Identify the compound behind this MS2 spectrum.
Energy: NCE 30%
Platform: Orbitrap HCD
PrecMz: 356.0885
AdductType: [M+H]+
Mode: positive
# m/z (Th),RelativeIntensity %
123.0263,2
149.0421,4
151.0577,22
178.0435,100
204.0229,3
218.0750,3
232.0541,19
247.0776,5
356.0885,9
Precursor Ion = C18H18N3OS2+
Formula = C18H17N3OS2
Smiles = CCC(Sc1ccccc1)C(=O)Nc1nnc(-c2ccccc2)s1
